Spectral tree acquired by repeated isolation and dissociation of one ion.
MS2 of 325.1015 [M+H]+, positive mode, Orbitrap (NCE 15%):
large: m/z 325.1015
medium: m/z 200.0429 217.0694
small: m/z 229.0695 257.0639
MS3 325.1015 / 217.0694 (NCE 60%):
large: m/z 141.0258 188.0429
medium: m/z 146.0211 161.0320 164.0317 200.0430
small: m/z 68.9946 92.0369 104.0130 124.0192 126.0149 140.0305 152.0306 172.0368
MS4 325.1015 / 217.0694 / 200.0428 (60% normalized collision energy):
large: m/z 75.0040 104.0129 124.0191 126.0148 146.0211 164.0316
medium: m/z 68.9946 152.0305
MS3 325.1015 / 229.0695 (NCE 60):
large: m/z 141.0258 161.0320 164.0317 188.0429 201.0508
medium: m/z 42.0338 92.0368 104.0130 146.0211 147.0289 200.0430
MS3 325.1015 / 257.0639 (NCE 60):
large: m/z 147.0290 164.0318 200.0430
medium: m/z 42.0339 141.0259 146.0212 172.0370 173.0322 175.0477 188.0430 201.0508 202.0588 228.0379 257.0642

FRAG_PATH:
C13H12F3N6O+, minus C5H4N2O gives C8H8F3N4+, minus H3N gives C8H5F3N3+
C13H12F3N6O+, minus C4H4N2O gives C9H8F3N4+
Neutral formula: C13H11F3N6O
Which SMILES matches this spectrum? C(C(=O)NCc1nnc2cc(C(F)(F)F)ccn12)n1ccnc1
